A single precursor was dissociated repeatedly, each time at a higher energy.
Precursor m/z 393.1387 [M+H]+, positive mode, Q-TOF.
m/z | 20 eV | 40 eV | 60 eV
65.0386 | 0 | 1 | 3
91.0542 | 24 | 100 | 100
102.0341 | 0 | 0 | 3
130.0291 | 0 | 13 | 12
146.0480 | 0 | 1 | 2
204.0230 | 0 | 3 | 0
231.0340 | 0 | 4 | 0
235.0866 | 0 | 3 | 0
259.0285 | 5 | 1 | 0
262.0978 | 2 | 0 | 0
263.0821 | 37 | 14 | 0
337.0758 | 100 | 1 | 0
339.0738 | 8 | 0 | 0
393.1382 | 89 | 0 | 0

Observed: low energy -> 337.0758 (C17H13N4O2S+) base peak; high energy -> 91.0542 (C7H7+) base peak.
{"fragments": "337.0758 C17H13N4O2S+; 130.0291 C8H4NO+; 91.0542 C7H7+", "formula": "C21H20N4O2S", "name": "2-benzyl-4-[5-(butan-2-ylsulfanyl)-1,3,4-oxadiazol-2-yl]-1,2-dihydrophthalazin-1-one", "smiles": "CCC(C)Sc1nnc(-c2nn(Cc3ccccc3)c(=O)c3ccccc23)o1"}
